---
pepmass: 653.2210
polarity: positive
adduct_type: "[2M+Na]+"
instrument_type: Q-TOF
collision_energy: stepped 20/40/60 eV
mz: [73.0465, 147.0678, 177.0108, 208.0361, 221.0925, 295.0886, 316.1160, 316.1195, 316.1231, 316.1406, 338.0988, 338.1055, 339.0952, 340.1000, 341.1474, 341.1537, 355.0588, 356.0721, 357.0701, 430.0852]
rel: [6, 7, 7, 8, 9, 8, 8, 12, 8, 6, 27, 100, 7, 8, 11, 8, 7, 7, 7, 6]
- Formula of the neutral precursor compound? C15H17N5OS
- What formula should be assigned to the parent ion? C30H34N10NaO2S2+
- 2D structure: Cc1n[nH]c(C)c1CCNC(=O)c1ccc(-c2cc[nH]n2)s1
